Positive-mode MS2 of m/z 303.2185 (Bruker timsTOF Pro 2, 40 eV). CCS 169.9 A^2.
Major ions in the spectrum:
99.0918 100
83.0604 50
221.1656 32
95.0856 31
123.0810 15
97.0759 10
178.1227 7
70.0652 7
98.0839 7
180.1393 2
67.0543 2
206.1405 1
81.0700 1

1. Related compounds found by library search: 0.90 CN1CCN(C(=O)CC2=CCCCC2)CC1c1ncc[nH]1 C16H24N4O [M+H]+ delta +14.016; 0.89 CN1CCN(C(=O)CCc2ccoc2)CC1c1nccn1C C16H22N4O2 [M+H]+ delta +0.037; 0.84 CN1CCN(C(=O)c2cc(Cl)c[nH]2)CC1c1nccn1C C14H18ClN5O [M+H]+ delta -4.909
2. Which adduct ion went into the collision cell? [M+H]+
3. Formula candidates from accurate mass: C17H26N4O (+1.9 ppm), C17H34S2 (+3.4 ppm), C16H31ClN2O (-4.2 ppm), C16H30O5 (+6.3 ppm), C14H30N4OS (-9.3 ppm); 9 CHNOPSFCl formulas within 10 ppm
4. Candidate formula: C17H26N4O
5. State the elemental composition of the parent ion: C17H27N4O+
6. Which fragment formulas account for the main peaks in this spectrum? 221.1656 C13H21N2O+; 99.0918 C5H11N2+; 83.0604 C4H7N2+
7. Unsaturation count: 7
8. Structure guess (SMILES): CN1CCN(C(=O)CC2=CCCCC2)CC1c1nccn1C
